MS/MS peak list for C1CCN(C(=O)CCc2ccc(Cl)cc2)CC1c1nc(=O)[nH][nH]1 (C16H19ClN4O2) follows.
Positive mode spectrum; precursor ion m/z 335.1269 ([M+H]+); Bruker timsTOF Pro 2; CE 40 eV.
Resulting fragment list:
major, >30%: 140.082 / 169.109 | moderate, 5-30%: 125.016 / 139.031 / 103.055 | minor, <5%: 98.035 / 152.083 / 138.067 / 167.093 / 125.071
CCS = 168.7
